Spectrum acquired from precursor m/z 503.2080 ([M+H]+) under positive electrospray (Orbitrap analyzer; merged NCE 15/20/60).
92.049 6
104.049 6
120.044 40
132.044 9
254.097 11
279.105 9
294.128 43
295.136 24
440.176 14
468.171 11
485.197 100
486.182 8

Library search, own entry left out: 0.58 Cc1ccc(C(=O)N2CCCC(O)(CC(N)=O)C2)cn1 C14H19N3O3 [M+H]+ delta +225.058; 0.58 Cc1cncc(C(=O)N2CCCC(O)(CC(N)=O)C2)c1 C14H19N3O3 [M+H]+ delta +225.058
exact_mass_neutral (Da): 502.2005
Which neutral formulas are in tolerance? C18H33F3N6O3S2 (-0.1 ppm), C31H26N4O3 (+0.5 ppm), C20H28F6N4O4 (-1.5 ppm), C18H37Cl2N6O4P (+3.2 ppm), C17H31N10O4PS (+3.8 ppm); 165 CHNOPSFCl formulas within 5 ppm
Give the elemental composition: C31H26N4O3
Annotate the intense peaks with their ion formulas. 485.197 C31H25N4O2+; 295.136 C22H17N+; 294.128 C22H16N+
Q: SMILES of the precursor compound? Cc1c(-c2ccc(C(N)=O)c3[nH]c4cc(C(C)(C)O)ccc4c23)cccc1-n1cnc2ccccc2c1=O
